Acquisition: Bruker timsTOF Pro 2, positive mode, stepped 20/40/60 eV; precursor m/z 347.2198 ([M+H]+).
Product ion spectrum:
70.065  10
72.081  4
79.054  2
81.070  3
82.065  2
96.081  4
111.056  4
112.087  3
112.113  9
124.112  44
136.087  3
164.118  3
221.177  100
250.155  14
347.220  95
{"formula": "C17H26N6O2", "groups": "amide, tertiary amine, piperidine", "smiles": "Cc1nc(C)n(CC2CCCN(C(C)C(=O)Nc3cc(C)on3)C2)n1"}
